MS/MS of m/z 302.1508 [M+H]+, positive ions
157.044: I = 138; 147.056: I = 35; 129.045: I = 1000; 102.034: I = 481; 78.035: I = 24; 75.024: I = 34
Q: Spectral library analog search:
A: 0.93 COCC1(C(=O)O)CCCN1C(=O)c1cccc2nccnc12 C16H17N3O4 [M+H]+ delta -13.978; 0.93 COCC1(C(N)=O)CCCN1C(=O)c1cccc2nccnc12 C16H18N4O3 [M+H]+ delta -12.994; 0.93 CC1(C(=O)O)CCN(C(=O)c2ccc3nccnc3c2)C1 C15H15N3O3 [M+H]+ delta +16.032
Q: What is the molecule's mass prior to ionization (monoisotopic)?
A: 301.1426
Q: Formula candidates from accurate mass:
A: C11H22F3N3OS (-0.1 ppm), C16H19N3O3 (+2.9 ppm), C11H17F2N7O (-9.1 ppm); 30 CHNOPSFCl formulas within 10 ppm
Q: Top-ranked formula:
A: C16H19N3O3
Q: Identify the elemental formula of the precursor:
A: C16H20N3O3+
Q: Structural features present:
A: amide, methoxy, benzene ring, pyrrolidine
Q: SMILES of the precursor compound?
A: COCC1CC(OC)CN1C(=O)c1cccc2nccnc12
Q: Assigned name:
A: 5-[(2S,4S)-4-methoxy-2-(methoxymethyl)pyrrolidine-1-carbonyl]quinoxaline
Q: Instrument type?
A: Bruker timsTOF Pro 2
Q: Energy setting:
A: 60 eV
Q: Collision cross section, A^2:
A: 166.8
